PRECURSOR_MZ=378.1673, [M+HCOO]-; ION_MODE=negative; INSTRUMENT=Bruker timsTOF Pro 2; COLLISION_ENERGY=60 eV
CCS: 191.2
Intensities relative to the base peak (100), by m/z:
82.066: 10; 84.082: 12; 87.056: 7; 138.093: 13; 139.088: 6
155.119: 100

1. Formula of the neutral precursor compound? C17H23N3O4
2. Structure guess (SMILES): CC(NC(=O)NCc1ccc2c(c1)OCO2)C(=O)NC1CCCC1
